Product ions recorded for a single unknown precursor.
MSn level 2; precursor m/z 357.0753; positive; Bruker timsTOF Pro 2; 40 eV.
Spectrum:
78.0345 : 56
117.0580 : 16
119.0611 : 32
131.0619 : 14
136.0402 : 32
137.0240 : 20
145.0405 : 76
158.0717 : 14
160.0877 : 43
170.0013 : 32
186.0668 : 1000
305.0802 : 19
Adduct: [M+H]+
Formula: C17H13ClN4O3
Smiles: C1Oc2cc(Cl)c(NC(=O)c3cnn(-c4ccccn4)c3C)cc2O1
Name: N-(6-chloro-1,3-dioxaindan-5-yl)-5-methyl-1-(pyridin-2-yl)-1H-pyrazole-4-carboxamide
